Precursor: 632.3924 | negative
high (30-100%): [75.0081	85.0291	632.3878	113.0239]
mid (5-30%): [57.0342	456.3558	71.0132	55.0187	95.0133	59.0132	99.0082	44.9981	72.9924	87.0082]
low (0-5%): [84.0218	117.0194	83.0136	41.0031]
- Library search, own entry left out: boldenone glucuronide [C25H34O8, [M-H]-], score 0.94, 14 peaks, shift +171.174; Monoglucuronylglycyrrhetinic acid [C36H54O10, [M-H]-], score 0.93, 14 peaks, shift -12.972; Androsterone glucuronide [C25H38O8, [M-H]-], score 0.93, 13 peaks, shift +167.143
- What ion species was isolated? [M]-
- what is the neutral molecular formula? C36H56O9
- Exercise: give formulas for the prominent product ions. 113.0239 C5H5O3-, 85.0291 C4H5O2-, 75.0081 C2H3O3-
- What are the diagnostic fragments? 113.0239 = hexuronic-acid or hexose ring fragment, 59.0132 = acetate or sugar cross-ring ion
- What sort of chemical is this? Terpene glycosides
- What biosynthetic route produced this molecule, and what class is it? Terpenoids > Triterpenoids > Oleanane triterpenoids
- Substructures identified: carboxylic acid, alcohol, glycoside
- Record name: Calenduloside E
- Report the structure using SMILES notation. CC1(C)CCC2(C(=O)O)CCC3(C)C(=CCC4C5(C)CCC(OC6OC(C(=O)O)C(O)C(O)C6O)C(C)(C)C5CCC43C)C2C1
- Known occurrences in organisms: Hedera taurica, Aralia elata, Hedera helix, Hedera canariensis and 10 more
- Which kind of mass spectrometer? Orbitrap ID-X, MSn scans merged into one pseudo-MS2
- Collision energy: NCE 20/40/60 merged
